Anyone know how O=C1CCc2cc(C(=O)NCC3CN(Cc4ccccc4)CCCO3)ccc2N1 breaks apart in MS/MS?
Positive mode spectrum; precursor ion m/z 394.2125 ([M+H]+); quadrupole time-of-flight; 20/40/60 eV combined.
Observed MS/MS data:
strong (>30%): 394.215 [C23H28N3O3+] 174.056 [C10H8NO2+]
medium (5-30%): 91.055 [C7H7+] 146.061 [C9H8NO+] 118.066 [C8H8N+] 204.140 [C13H18NO+]
weak (<5%): 117.058 [C8H7N+]
CCS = 200.9
